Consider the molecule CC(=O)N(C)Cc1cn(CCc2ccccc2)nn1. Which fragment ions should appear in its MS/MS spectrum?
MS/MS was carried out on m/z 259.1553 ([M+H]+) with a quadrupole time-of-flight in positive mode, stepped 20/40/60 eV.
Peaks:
{"mz": [77.039, 79.055, 91.055, 103.055, 105.070, 158.097, 217.145, 259.156],
 "intensity": [9, 5, 100, 18, 33, 47, 37, 6],
 "ann": ["C6H5+", "C6H7+", "C7H7+", "C8H7+", "C8H9+", "", "C12H17N4+", "C14H19N4O+"]}
Ion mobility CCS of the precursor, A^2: 157.6
